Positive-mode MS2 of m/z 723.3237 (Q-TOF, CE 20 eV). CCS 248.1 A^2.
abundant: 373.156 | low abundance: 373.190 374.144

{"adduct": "[2M+Na]+", "formula": "C18H26N2O3S"}
